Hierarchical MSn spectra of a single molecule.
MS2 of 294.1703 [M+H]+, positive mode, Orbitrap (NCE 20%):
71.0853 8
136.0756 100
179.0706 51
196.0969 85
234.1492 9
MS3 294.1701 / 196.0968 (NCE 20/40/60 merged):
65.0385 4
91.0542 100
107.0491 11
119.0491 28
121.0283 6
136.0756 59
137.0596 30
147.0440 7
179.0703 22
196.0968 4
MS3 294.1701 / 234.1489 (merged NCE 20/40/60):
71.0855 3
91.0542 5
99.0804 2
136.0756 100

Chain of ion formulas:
C16H24NO4+, minus C6H10O gives C10H14NO3+
C16H24NO4+, minus C2H4O2 gives C14H20NO2+
{"formula": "C16H23NO4", "smiles": "CCCCCC(=O)NC(Cc1ccc(O)cc1)C(=O)OC", "name": "Defensamide"}
